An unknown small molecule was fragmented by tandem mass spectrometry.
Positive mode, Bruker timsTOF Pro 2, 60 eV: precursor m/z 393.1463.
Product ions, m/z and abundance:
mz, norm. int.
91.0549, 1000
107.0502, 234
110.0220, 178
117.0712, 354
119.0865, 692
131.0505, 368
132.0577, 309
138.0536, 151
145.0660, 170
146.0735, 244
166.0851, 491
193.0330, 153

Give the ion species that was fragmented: [M+H]+. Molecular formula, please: C17H23F3N2O3S. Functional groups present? tertiary amine; sulfonamide; benzene ring; pyrrolidine; trifluoromethyl. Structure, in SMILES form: c1(S(=O)(=O)NCC2CCN(CC(F)(F)F)C2)cccc2c1OC(C)(C)C2. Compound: 2,2-dimethyl-N-{[1-(2,2,2-trifluoroethyl)pyrrolidin-3-yl]methyl}-2,3-dihydro-1-benzofuran-7-sulfonamide.
